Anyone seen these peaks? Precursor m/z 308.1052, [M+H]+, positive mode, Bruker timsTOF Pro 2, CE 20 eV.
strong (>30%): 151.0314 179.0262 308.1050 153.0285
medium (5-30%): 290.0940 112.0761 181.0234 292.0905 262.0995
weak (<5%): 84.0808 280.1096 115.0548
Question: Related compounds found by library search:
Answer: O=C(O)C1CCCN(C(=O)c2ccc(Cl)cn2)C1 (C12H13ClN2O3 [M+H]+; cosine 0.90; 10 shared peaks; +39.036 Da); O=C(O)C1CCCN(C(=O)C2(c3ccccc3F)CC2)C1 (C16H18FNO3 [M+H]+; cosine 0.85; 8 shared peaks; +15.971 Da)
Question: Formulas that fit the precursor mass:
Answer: C16H18ClNO3 (+1.3 ppm), C12H19FNO5P (-1.8 ppm), C14H14FN3O4 (+3.5 ppm), C8H15FN7O3P (+6.9 ppm), C9H14F5N3O3 (+7.8 ppm); 47 CHNOPSFCl formulas within 10 ppm
Question: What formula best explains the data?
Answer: C16H18ClNO3
Question: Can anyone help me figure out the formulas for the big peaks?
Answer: 290.0940 C16H17ClNO2+, 280.1096 C15H19ClNO2+, 262.0995 C15H17ClNO+, 179.0262 C10H8ClO+, 151.0314 C9H8Cl+, 112.0761 C6H10NO+, 84.0808 C5H10N+
Question: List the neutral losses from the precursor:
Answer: H2O (water) to 290.0940, CO (carbon monoxide) to 280.1096, CH2O2 (formic acid (or H2O + CO)) to 262.0995
Question: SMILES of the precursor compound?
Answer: O=C(O)C1CCCN(C(=O)C2(c3ccc(Cl)cc3)CC2)C1
